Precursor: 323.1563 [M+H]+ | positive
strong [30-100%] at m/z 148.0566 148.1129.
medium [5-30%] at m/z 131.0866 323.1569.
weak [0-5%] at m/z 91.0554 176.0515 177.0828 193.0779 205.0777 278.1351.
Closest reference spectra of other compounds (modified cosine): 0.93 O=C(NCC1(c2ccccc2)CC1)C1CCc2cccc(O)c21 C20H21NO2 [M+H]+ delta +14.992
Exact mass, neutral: 322.1481
What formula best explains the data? C20H19FN2O
Product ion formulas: 193.0779 C10H10FN2O+; 148.0566 C9H7FN+
What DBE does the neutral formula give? 12
Any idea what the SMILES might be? Fc1ccc2[nH]cc(CC(=O)NCC3(c4ccccc4)CC3)c2c1
Exam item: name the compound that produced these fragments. 2-(5-fluoro-1H-indol-3-yl)-N-[(1-phenylcyclopropyl)methyl]acetamide
Which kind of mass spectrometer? Bruker timsTOF Pro 2
CE: 20 eV
CCS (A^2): 175.7
